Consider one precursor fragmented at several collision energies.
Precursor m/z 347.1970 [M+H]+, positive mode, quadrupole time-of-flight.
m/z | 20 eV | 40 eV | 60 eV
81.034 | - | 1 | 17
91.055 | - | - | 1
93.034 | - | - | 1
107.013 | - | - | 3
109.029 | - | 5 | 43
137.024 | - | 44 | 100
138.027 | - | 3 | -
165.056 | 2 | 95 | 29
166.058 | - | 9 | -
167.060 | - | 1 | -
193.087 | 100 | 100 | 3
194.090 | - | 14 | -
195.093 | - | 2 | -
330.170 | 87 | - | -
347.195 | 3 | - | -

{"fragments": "330.170 C19H24NO4+, 193.087 C11H13O3+, 165.056 C9H9O3+, 81.034 C5H5O+", "formula": "C19H26N2O4", "smiles": "CCOc1ccc(C(=O)NC2C3CCC(C3)C2C(N)=O)cc1OCC", "name": "3-(3,4-diethoxybenzamido)bicyclo[2.2.1]heptane-2-carboxamide"}
